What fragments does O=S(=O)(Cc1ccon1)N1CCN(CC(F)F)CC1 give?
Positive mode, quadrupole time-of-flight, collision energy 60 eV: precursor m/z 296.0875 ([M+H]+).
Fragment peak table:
70.0655	7
82.0288	3
83.0606	2
88.0559	100
92.0315	4
97.0768	6
99.0924	16
108.0627	97
120.0623	3
151.1048	2
CCS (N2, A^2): 154.6
